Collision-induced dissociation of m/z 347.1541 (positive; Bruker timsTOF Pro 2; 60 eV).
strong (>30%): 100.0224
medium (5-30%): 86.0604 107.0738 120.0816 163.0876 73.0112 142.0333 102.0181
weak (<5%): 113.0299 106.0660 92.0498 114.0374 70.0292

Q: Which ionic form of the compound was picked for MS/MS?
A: [M+H]+
Q: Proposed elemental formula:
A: C17H22N4O2S
Q: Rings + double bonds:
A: 9
Q: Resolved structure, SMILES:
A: Cc1ccc(CCNC(=O)N2CCOCC2c2nc(C)cs2)cn1
